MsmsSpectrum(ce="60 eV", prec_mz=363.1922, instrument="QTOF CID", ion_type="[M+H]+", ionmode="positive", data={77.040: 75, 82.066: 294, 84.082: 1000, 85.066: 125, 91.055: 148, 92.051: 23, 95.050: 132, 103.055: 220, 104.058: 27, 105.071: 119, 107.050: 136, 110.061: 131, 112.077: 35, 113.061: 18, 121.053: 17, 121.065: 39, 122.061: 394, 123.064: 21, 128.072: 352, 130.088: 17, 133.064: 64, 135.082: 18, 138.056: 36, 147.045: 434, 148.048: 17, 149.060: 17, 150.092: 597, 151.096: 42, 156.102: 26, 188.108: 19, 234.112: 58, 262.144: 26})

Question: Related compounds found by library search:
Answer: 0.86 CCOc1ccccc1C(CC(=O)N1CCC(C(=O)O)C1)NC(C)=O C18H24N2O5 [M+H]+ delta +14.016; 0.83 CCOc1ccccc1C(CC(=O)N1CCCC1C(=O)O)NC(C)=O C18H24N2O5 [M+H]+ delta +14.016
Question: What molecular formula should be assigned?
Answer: C19H26N2O5
Question: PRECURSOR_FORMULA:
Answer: C19H27N2O5+
Question: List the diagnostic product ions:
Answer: 91.055 = benzyl/tropylium
Question: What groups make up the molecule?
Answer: carboxylic acid; amide; benzene ring; pyrrolidine
Question: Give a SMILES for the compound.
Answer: CCOc1ccccc1C(CC(=O)N1CCC(C)(C(=O)O)C1)NC(C)=O
